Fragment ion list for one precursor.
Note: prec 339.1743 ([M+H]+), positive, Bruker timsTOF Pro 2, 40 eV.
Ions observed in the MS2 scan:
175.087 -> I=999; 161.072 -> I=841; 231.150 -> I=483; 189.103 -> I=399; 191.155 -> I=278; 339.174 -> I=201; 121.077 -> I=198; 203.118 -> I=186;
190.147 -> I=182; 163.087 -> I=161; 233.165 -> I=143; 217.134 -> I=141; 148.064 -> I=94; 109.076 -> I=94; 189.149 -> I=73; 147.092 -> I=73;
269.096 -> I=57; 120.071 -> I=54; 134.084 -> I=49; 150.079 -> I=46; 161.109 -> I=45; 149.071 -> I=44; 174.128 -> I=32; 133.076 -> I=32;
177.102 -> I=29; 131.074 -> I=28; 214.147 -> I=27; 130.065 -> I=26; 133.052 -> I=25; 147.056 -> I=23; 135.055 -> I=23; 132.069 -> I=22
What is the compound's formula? C17H26N2O3S. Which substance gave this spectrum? N-[3-(azepan-1-yl)phenyl]-2-(propane-1-sulfonyl)acetamide. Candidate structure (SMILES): C1CCCN(c2cccc(NC(=O)CS(=O)(=O)CCC)c2)CC1.
